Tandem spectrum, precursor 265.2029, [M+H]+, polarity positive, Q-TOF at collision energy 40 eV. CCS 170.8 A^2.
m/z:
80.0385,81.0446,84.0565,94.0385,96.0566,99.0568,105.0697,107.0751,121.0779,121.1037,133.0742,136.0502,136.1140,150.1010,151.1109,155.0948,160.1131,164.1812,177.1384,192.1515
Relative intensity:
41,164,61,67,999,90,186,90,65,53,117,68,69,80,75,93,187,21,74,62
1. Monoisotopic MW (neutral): 264.1950
2. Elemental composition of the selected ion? C14H25N4O+
3. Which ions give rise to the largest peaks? 192.1515 C11H18N3+, 155.0948 C6H11N4O+, 121.0779 C7H9N2+, 96.0566 C4H6N3+, 81.0446 C4H5N2+
4. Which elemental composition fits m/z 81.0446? C4H5N2+
5. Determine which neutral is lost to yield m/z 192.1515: C3H7NO
6. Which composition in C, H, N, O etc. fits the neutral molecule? C14H24N4O
7. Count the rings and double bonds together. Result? 5
8. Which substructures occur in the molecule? amide; aniline nitrogen; pyrazole
9. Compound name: N-methyl-2-{4-[(2,4,4-trimethylcyclopentyl)amino]-1H-pyrazol-1-yl}acetamide
10. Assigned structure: CNC(=O)Cn1cc(NC2CC(C)(C)CC2C)cn1
